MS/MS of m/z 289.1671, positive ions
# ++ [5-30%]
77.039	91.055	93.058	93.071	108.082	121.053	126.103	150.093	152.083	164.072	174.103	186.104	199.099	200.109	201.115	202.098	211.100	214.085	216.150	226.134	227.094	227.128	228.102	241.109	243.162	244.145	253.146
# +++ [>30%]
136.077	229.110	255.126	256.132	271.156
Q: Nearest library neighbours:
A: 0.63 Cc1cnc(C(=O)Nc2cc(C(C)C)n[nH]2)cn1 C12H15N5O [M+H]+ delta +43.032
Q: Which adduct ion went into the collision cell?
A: [M+H]+
Q: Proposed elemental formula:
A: C15H20N4O2
Q: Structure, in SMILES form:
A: CCc1n[nH]c(NC(=O)c2cc(O)nc(C(C)C)c2)c1C
Q: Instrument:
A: Bruker timsTOF Pro 2
Q: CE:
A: 40 eV
Q: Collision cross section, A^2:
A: 179.6
